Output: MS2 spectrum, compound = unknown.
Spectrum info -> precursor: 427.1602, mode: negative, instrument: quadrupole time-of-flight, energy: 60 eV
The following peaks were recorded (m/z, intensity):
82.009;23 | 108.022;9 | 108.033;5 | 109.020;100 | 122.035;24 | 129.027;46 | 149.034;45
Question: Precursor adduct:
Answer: [M+HCOO]-
Question: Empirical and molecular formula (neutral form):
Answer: C18H21F3N4O2
Question: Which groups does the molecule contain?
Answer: amide, tertiary amine, benzene ring, morpholine, pyrazole, trifluoromethyl
Question: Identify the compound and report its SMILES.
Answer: O=C(NCC(c1ccccc1)N1CCOCC1)c1cnn(CC(F)(F)F)c1
